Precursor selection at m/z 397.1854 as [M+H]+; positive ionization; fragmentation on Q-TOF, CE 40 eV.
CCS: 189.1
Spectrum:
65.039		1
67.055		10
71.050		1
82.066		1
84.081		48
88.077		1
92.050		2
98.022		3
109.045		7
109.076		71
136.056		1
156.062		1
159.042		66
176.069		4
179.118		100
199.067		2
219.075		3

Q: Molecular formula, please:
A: C19H23F3N4O2
Q: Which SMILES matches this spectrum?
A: CC(C)c1nc(C2(NC(=O)NC(c3ccccc3)C(F)(F)F)CCCC2)no1
